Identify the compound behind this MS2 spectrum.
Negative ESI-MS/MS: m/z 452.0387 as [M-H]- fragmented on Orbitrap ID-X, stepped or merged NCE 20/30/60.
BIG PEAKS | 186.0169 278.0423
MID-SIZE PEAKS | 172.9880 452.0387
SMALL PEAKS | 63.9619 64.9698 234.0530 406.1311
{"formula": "C18H13F6NO4S", "smiles": "N#Cc1c(Oc2cccc(OS(=O)(=O)CCCC(F)(F)F)c2)cccc1C(F)(F)F", "name": "BAY 59-3074"}
